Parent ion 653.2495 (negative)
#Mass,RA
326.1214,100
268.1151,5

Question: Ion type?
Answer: [2M-H]-
Question: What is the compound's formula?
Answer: C16H19F2NO4
Question: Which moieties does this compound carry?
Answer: carboxylic acid, amide, benzene ring
Question: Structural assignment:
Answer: C1CC(F)(F)CCC1N(C)C(=O)c1ccc(OCC(=O)O)cc1
Question: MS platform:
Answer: Bruker timsTOF Pro 2
Question: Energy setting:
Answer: 20 eV
Question: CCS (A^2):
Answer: 238.8
